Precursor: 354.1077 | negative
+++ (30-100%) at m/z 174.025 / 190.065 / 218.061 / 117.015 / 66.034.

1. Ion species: [M-H]-
2. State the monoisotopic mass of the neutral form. 355.1155
3. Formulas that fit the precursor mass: C9H16F3N9OS (-0.2 ppm), C19H18FN3OS (-1.4 ppm), C14H21N5O2S2 (+3.7 ppm), C10H17F3N7O2P (+4.6 ppm); 44 CHNOPSFCl formulas within 5 ppm
4. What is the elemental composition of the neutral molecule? C19H18FN3OS
5. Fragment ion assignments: 174.025 C9H6N2S-
6. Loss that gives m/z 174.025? C10H11FNO
7. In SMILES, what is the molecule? CCN1CCc2nc3sc(C(=O)c4ccc(F)cc4)c(N)c3cc2C1
8. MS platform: Orbitrap ID-X
9. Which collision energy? NCE 60%
